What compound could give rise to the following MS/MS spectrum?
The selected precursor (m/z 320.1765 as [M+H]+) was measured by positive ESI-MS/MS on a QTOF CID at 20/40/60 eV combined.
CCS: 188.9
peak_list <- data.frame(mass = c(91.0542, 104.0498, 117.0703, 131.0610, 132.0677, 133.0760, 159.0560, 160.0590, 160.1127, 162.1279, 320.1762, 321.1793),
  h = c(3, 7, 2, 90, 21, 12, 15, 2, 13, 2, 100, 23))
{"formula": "C20H21N3O", "smiles": "C(=O)(Cc1c[nH]c2ncccc12)N1CC(c2ccccc2)CC1C"}
